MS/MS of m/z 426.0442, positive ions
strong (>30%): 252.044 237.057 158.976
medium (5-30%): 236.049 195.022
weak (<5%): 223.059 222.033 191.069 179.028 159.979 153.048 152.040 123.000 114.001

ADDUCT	[M+H]+
CANDIDATE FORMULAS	C21H12FNO6S (0.0 ppm), C18H17Cl2N3O3S (+0.4 ppm), C16H16ClN5O3S2 (-3.3 ppm), C12H13ClFN5O9 (-3.9 ppm), C17H6ClF2N9O (+4.1 ppm); 138 CHNOPSFCl formulas within 5 ppm
FORMULA	C18H17Cl2N3O3S
FRAGMENTS	252.044 C10H10N3O3S+, 236.049 C10H10N3O2S+, 158.976 C7H5Cl2+
GROUPS	methoxy, thioether, benzene ring, pyridine, pyrimidine, aryl chloride
SMILES	c1(Cl)cc(Cl)ccc1CSc1c(COC)cnc2c1c(=O)n(C)c(=O)n2C
INSTRUMENT	Orbitrap ID-X
COLLISION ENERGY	60% (normalized)
